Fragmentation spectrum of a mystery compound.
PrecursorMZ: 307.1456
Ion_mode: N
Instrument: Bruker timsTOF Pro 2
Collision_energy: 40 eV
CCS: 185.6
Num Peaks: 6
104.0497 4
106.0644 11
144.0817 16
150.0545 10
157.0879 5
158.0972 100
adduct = [M-H]-
neutral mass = 308.1525
precursor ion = C19H19N2O2-
fragments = 158.0972 C11H12N-; 157.0879 C11H11N-; 150.0545 C8H8NO2-; 144.0817 C10H10N-; 106.0644 C7H8N-; 104.0497 C7H6N-
formula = C19H20N2O2
rdbe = 11
groups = carboxylic acid, secondary amine, benzene ring, indole
smiles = Cc1cc(C)c2cc(CNCc3ccc(C(=O)O)cc3)[nH]c2c1
